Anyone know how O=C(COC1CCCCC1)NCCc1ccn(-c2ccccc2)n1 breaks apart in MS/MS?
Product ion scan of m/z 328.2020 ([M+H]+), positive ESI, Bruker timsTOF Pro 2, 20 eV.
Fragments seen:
171.092 (6, C11H11N2+), 188.119 (4, C11H14N3+), 198.103 (7, C12H12N3+), 246.125 (100, C13H16N3O2+), 328.203 (32, C19H26N3O2+)
CCS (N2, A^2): 188.9
